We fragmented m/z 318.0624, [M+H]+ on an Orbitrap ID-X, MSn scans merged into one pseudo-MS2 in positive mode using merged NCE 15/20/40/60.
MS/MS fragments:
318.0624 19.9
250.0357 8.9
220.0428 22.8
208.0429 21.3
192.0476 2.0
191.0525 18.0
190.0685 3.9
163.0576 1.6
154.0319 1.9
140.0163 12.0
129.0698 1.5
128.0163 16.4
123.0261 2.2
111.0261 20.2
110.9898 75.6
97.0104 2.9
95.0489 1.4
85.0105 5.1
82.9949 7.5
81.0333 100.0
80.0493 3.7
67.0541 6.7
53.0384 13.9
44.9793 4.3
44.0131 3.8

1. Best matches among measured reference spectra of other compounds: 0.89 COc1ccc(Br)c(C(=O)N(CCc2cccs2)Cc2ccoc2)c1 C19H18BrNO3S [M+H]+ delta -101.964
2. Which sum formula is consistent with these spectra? C16H15NO2S2
3. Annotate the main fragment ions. 220.0428 C11H10NO2S+, 208.0429 C10H10NO2S+, 191.0525 C11H11OS+, 128.0163 C5H6NOS+, 111.0261 C6H7S+, 110.9898 C5H3OS+, 81.0333 C5H5O+, 53.0384 C4H5+
4. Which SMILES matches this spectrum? O=C(c1cccs1)N(CCc1cccs1)Cc1ccoc1
